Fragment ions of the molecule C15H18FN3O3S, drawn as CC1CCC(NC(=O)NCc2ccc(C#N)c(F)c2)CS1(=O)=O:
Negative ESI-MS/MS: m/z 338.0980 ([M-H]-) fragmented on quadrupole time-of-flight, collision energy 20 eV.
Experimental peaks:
strong (>30%): 192.0578 [C9H7FN3O-]
medium (5-30%): 162.0602 [C6H12NO2S-] 175.0310 [C9H4FN2O-] 338.0992 [C15H17FN3O3S-]
CCS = 180.1
